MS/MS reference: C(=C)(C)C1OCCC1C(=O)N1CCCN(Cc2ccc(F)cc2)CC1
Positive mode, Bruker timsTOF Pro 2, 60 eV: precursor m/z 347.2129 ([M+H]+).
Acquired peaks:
big peaks (above 30% of base peak): m/z 109.045 [C7H6F+]
mid-size peaks (5-30%): m/z 83.030
CCS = 180.6
